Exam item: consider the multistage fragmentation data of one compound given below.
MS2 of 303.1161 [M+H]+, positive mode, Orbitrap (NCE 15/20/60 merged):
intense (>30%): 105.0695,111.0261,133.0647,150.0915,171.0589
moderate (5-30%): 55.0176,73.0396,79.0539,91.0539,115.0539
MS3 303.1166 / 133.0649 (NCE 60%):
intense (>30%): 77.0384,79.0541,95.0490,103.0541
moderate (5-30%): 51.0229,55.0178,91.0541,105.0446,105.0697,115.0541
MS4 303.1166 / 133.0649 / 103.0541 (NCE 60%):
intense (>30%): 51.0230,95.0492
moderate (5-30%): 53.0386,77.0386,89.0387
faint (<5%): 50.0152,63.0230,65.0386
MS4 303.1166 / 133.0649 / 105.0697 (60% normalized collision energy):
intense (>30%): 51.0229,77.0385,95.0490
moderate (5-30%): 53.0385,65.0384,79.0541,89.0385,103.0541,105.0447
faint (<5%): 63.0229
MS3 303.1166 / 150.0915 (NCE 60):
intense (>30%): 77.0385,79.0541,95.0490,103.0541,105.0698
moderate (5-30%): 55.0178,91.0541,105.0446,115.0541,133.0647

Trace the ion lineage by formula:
C16H19N2O2S+, minus C7H10N2OS gives C9H9O+, minus CH2O gives C8H7+
C16H19N2O2S+, minus C7H10N2OS gives C9H9O+, minus CO gives C8H9+
C16H19N2O2S+, minus C7H7NOS gives C9H12NO+
{"formula": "C16H18N2O2S", "smiles": "N(Cc1ccc(C)s1)C(=O)NC1c2ccccc2CC1O", "name": "1-[(1R,2S)-2-hydroxy-2,3-dihydro-1H-inden-1-yl]-3-[(5-methylthiophen-2-yl)methyl]urea"}
